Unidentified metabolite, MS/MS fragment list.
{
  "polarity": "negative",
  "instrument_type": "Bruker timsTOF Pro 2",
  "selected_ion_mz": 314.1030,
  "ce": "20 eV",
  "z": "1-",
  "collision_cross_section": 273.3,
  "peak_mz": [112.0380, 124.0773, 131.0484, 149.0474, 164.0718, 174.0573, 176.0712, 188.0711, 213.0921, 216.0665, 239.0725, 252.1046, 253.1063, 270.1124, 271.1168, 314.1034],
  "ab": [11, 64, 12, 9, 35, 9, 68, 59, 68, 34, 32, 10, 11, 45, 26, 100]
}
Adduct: [M-H]-
Formula: C17H17NO5
Smiles: Cc1oc(CN(C)C(=O)C2Cc3ccccc3O2)cc1C(=O)O
